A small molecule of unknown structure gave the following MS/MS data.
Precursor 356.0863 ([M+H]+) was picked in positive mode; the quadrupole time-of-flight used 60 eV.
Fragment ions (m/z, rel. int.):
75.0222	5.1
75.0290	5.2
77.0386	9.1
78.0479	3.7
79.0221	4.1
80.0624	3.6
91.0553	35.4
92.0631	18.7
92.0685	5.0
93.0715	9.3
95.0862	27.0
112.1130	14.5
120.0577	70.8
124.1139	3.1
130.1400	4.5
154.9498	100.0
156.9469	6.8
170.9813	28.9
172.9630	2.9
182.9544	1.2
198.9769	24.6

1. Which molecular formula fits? C16H22BrNO3
2. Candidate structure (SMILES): CC(Oc1ccc(Br)cc1)C(=O)NC1CCCCC1CO
